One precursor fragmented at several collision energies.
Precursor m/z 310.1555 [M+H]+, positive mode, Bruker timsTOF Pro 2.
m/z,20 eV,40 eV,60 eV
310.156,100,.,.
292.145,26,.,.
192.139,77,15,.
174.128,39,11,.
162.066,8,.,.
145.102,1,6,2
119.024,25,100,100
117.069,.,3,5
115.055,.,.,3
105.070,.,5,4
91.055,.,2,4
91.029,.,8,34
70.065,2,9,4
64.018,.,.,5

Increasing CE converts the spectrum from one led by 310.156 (C18H20N3O2+) to one led by 119.024 (C6H3N2O+).
Question: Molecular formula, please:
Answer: C18H19N3O2
Question: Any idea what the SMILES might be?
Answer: N#Cc1cc(C(=O)N2CCC(c3ccccc3)C(CO)C2)c[nH]1
